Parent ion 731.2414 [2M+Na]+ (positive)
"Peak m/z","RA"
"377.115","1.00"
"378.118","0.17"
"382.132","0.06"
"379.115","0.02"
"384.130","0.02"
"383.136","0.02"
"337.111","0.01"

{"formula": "C16H22N2O5S", "instrument": "Bruker timsTOF Pro 2", "collision_energy": "stepped 20/40/60 eV", "ccs": "256.6"}
